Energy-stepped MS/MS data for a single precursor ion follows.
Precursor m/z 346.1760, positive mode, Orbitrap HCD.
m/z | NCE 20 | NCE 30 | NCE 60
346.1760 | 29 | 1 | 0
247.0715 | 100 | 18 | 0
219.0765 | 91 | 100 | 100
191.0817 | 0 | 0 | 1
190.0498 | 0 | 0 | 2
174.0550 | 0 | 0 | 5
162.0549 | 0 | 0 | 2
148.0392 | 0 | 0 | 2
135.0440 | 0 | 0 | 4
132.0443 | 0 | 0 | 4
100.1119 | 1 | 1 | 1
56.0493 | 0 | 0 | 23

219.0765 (C11H11N2O3+) becomes the base peak at high energy, while 247.0715 (C12H11N2O4+) holds that role at low energy.
Adduct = [M+H]+
Fragments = 247.0715 C12H11N2O4+; 219.0765 C11H11N2O3+; 56.0493 C3H6N+
Formula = C18H23N3O4
Smiles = CC1CCN(C(=O)CN2CCN(c3ccc4c(c3)OCO4)C2=O)CC1
